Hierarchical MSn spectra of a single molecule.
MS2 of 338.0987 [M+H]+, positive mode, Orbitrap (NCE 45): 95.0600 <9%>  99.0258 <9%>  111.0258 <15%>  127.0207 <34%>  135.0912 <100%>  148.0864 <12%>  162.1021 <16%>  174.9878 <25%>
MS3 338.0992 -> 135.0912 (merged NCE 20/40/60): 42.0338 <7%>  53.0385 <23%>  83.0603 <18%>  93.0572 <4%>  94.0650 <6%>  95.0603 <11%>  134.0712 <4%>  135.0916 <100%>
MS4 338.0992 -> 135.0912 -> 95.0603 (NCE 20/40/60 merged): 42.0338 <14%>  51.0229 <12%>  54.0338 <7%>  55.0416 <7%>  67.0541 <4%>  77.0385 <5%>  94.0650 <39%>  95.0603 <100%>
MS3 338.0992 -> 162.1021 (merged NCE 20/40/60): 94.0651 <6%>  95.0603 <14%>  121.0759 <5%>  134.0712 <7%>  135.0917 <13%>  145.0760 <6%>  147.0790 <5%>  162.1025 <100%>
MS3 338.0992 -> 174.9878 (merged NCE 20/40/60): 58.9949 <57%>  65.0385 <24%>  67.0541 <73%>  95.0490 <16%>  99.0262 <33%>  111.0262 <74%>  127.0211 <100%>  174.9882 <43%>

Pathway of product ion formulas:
C15H20N3O2S2+ -(C7H9NO2S2)-> C8H11N2+ -(C3H4)-> C5H7N2+
C15H20N3O2S2+ -(C6H8O2S2)-> C9H12N3+
C15H20N3O2S2+ -(C9H13N3)-> C6H7O2S2+
Neutral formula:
C15H19N3O2S2
Structure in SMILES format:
Cc1cc(C)c(S(=O)(=O)N2CCC=C(c3cnn(C)c3)C2)s1
